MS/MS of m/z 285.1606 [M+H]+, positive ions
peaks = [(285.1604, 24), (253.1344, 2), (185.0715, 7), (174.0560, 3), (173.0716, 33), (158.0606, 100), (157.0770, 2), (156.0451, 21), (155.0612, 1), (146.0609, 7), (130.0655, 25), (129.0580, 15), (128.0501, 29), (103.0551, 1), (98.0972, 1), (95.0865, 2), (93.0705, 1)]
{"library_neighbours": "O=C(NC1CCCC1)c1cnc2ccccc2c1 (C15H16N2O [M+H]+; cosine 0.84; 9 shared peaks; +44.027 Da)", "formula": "C17H20N2O2", "fragments": "185.0715 C11H9N2O+, 173.0716 C10H9N2O+, 158.0606 C10H8NO+, 156.0451 C10H6NO+, 130.0655 C9H8N+, 129.0580 C9H7N+, 128.0501 C9H6N+", "smiles": "O=C(NCC1(CO)CCCC1)c1cnc2ccccc2c1", "name": "N-{[1-(hydroxymethyl)cyclopentyl]methyl}quinoline-3-carboxamide", "instrument": "Bruker timsTOF Pro 2", "collision_energy": "40 eV", "ccs": "171.8"}
